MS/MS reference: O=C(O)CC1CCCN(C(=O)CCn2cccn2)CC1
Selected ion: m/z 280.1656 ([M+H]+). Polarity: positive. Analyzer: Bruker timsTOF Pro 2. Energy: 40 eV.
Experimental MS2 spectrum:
tall [over 30%]: 140.1080
medium [5 to 30%]: 95.0863	96.0817	123.0564	138.0923	158.1189	212.1296
short [up to 5%]: 81.0704	123.0814	156.1029	166.0873
